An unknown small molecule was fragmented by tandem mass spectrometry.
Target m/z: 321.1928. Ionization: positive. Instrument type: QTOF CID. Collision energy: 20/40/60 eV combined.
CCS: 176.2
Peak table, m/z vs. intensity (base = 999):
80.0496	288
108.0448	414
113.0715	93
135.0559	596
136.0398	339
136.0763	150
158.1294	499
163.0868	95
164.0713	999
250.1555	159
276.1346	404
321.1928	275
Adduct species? [M+H]+
Note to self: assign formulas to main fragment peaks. 164.0713 C9H10NO2+; 158.1294 C7H16N3O+; 135.0559 C7H7N2O+
Write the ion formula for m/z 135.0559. C7H7N2O+
Single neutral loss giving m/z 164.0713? C7H15N3O
Which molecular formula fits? C16H24N4O3
Moieties: amide; urea; pyridine; pyrrolidine
Any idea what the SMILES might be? C(C(=O)NC1CCN(C(=O)NCC)C1)c1cccc(OCC)n1
